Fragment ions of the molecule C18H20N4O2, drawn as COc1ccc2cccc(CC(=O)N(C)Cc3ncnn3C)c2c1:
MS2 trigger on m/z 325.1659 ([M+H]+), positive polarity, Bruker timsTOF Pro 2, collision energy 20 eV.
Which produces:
DOMINANT (>30%) | 127.0983
INTERMEDIATE (5-30%) | 84.0563,171.0812,325.1667
CCS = 169.2
